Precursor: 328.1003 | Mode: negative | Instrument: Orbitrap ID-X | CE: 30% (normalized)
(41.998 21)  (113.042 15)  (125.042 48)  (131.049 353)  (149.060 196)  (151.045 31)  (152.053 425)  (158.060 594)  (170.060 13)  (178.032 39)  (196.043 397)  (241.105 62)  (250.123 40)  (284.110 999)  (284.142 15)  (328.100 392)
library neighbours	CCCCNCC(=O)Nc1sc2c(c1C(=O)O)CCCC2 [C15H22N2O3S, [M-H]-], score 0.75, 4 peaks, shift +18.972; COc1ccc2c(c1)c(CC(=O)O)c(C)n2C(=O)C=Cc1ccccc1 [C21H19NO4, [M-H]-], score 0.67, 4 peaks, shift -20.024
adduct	[M-H]-
neutral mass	329.1086
candidate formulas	C13H20ClN5OS (-0.4 ppm), C13H26Cl2NO2P (-0.7 ppm), C10H15N7O6 (-2.4 ppm), C18H19NO3S (-3.0 ppm), C15H21Cl2N3O (+4.3 ppm); 30 CHNOPSFCl formulas within 5 ppm
formula	C18H19NO3S
fragments	284.110 C17H18NOS-, 196.043 C9H10NO2S-, 152.053 C8H10NS-, 131.049 C9H7O-, 125.042 C7H9S-
diagnostic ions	41.998 = cyanate
rdbe	10
smiles	O=C(CCc1ccccc1)Nc1sc2c(c1C(=O)O)CCCC2
